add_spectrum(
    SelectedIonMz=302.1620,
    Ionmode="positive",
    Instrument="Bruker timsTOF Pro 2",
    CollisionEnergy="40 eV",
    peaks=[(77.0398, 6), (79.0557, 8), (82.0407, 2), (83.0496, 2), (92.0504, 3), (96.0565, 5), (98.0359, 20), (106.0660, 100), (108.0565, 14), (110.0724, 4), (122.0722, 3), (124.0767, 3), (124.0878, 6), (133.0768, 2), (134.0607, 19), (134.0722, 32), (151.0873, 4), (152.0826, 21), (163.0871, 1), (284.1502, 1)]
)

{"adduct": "[M+H]+", "formula": "C15H19N5O2", "groups": "amide; pyridine", "smiles": "Cc1ccc(C(=O)NCC2CCC(c3ncn[nH]3)O2)nc1C"}
